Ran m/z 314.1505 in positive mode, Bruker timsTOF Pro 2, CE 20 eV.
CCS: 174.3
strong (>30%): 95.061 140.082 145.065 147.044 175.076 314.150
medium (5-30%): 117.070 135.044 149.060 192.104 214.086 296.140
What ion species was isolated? [M+H-H2O]+
Determine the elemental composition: C17H21N3O4
Proposed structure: C1C(c2nnc(C)o2)OCCN1C(=O)c1ccc(C)c(OCC)c1
